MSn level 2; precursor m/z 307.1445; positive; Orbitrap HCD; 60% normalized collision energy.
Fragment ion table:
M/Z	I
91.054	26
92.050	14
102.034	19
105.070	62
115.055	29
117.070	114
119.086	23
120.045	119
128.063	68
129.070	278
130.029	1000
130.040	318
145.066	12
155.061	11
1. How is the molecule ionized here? [M+H]+
2. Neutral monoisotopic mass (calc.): 306.1368
3. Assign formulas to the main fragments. 130.029 C8H4NO+, 129.070 C10H9+, 128.063 C10H8+, 117.070 C9H9+, 105.070 C8H9+
4. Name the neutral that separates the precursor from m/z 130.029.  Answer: C11H15NO
5. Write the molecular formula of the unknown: C19H18N2O2
6. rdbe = 12
7. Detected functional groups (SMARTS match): amide, nitrile, benzene ring
8. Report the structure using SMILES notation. CN(CC1Cc2ccccc2CO1)C(=O)c1ccc(C#N)cc1
